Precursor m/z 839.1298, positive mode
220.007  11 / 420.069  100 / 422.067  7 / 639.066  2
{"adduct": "[2M+H]+", "formula": "C18H17N3O5S2", "instrument": "Bruker timsTOF Pro 2", "collision_energy": "20 eV", "ccs": "267.8"}
